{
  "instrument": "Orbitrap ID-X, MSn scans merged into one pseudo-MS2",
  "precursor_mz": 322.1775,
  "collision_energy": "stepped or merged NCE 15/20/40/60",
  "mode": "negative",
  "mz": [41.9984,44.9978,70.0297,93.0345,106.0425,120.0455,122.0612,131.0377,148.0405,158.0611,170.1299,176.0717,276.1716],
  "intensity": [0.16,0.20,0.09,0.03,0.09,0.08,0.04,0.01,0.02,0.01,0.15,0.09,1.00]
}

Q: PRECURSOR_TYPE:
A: [M+HCOO]-
Q: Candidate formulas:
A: C15H23N3O2 (+1.0 ppm), C8H23N9S (-1.5 ppm), C12H24FN3O3 (-3.1 ppm); 5 CHNOPSFCl formulas within 5 ppm
Q: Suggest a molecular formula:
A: C15H23N3O2
Q: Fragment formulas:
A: 276.1716 C15H22N3O2-, 176.0717 C10H10NO2-, 170.1299 C8H16N3O-, 122.0612 C7H8NO-, 120.0455 C7H6NO-, 106.0425 C7H6O-, 70.0297 C3H4NO-, 41.9984 CNO-
Q: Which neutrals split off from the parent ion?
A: CH2O2 (formic acid from the adduct) to 276.1716
Q: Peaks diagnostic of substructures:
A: 41.9984 = cyanate
Q: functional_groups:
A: amide; phenol; tertiary amine; benzene ring; piperazine
Q: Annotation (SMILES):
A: CC(C(=O)NCc1cccc(O)c1)N1CCN(C)CC1
